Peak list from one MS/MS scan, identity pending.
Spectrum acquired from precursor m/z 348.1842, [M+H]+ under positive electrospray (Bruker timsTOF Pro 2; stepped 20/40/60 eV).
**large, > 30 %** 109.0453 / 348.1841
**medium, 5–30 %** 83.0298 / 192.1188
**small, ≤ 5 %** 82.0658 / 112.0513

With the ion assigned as [M+H]+, the free molecule has mass 348.1842 - 1.0073 = 347.1769.
Formula: C17H22FN5O2, +3.4 ppm, RDBE 9 (one of 37 candidates at 10 ppm).
Fragment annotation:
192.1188 C12H15FN+, loss of C5H8N4O2
109.0453 C7H6F+, loss of C10H17N5O2; fluorobenzyl
Identified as Cn1cnn(CC(=O)NC2CCN(Cc3ccc(F)cc3)CC2)c1=O (molecular formula C17H22FN5O2).
